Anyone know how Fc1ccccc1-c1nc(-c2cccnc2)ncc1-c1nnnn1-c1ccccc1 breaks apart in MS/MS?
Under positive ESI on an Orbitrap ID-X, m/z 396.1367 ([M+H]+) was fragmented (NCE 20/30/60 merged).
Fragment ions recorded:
mass_to_charge: [79.042, 105.045, 107.029, 131.061, 134.040, 171.036, 217.077, 223.067, 244.087, 245.083, 250.078, 269.083, 321.114, 348.124, 368.131, 396.137]
relInt: [0.07, 0.36, 0.04, 0.11, 0.14, 0.03, 0.05, 0.04, 0.07, 0.04, 0.13, 0.12, 0.11, 0.44, 1.00, 0.06]
annotation: [null, null, null, null, null, "C10H4FN2+", "C15H9N2+", null, null, null, "C15H9FN3+", null, null, null, null, "C22H15FN7+"]
